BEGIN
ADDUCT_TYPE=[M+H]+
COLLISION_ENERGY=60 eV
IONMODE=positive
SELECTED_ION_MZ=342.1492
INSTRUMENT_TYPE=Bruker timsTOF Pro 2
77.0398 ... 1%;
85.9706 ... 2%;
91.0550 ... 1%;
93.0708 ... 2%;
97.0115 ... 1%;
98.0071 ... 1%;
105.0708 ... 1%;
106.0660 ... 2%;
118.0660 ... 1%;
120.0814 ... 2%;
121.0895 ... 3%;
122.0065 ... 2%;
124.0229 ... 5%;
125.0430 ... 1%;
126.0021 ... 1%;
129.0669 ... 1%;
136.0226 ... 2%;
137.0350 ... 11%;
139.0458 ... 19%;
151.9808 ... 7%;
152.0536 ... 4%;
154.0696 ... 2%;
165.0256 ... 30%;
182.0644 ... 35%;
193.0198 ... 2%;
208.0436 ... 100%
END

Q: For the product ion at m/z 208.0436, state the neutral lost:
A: C5H14N2O2
Q: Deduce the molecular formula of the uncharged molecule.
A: C15H23N3O4S
Q: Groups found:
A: ester, amide, methoxy, urea, thiophene
Q: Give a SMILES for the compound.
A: CCNC(=O)CNC(=O)Nc1sc(C(C)(C)C)cc1C(=O)OC
